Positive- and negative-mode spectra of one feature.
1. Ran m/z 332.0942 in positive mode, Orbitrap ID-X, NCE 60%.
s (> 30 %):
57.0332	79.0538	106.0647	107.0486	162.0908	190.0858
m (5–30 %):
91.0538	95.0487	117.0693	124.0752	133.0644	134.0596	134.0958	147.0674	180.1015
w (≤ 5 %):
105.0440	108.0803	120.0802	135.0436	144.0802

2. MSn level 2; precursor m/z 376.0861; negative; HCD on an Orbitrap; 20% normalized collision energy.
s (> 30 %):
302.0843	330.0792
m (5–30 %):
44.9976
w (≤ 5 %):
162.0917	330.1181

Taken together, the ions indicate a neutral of 331.0869 from 332.0942 as [M+H]+; 331.0879 from 376.0861 as [M+HCOO]-.
- Best-fit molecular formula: C17H17NO4S
- Which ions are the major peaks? from the [M+HCOO]- precursor, 330.0792 C17H16NO4S-; 302.0843 C16H16NO3S-; 44.9976 CHO2-
- Which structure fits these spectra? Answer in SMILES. CCC(=O)Nc1cc(C(=O)OCC(=O)c2cccs2)ccc1C
